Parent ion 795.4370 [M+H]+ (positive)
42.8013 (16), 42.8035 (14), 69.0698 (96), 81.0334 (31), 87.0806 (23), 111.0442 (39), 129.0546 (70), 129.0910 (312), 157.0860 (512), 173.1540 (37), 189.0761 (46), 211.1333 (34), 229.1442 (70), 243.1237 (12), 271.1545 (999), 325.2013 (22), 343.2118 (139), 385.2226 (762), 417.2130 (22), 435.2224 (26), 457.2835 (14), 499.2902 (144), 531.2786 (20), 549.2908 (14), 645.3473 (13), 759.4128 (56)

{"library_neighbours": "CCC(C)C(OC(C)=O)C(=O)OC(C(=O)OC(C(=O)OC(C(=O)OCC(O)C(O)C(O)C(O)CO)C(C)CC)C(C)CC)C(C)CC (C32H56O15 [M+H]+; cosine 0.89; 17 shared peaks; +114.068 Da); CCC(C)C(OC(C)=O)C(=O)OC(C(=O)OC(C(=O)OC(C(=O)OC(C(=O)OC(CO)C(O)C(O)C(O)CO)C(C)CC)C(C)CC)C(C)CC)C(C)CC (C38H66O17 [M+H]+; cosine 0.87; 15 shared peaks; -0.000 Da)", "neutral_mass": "794.4300", "formula": "C38H66O17", "precursor_ion": "C38H67O17+", "groups": "ester, alcohol", "smiles": "CCC(C)C(OC(C)=O)C(=O)OC(C(=O)OC(C(=O)OC(C(=O)OC(C(=O)OCC(O)C(O)C(O)C(O)CO)C(C)CC)C(C)CC)C(C)CC)C(C)CC", "instrument": "Orbitrap ID-X", "collision_energy": "15% (normalized)"}
